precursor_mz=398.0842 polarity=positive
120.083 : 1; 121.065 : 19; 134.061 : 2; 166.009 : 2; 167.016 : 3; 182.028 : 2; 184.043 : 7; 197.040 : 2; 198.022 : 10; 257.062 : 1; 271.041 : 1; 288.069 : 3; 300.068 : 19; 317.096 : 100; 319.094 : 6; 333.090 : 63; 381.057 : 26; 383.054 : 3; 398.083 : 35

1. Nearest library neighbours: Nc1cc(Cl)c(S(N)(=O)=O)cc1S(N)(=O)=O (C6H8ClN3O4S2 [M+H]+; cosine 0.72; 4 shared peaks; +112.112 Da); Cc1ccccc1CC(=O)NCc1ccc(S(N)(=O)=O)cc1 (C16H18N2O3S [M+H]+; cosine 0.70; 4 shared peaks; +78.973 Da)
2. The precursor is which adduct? [M+H]+
3. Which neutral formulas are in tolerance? C16H19N3O5S2 (+0.8 ppm), C20H11N7OS (+5.9 ppm), C9H17ClF4N7O2P (-9.3 ppm); 189 CHNOPSFCl formulas within 10 ppm
4. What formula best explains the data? C16H19N3O5S2
5. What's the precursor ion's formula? C16H20N3O5S2+
6. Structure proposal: Cc1cc(CNC(=O)c2ccc(S(N)(=O)=O)c(C)c2)ccc1S(N)(=O)=O
7. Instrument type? Bruker timsTOF Pro 2
8. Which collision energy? 20 eV
9. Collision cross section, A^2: 204.1
